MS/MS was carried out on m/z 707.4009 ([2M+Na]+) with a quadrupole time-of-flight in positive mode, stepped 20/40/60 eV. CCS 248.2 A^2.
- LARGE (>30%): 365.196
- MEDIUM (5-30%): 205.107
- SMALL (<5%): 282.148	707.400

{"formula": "C19H26N4O2", "fragments": "205.107 C8H14N4NaO+", "smiles": "c1ccc2c(c1CN1CC(OC)CC1c1nncn1C)OC(C)(C)C2"}
